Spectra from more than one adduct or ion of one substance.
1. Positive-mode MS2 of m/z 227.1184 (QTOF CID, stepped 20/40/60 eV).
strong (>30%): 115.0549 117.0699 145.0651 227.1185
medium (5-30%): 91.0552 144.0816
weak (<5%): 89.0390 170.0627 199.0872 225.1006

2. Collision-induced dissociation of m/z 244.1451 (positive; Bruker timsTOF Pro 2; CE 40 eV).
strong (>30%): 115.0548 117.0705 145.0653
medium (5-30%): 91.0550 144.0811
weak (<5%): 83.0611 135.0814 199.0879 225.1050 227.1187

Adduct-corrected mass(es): 243.1377 from 227.1184 as [M+H-NH3]+, 243.1378 from 244.1451 as [M+H]+.
Neutral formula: C14H17N3O. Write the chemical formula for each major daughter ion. from the [M+H]+ precursor, 227.1187 C14H15N2O+, 117.0705 C9H9+, 115.0548 C9H7+, 91.0550 C7H7+. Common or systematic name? 3-[5-(2,3-dihydro-1H-inden-5-yl)-1,2,4-oxadiazol-3-yl]propan-1-amine. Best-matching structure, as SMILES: NCCCc1noc(-c2ccc3c(c2)CCC3)n1.
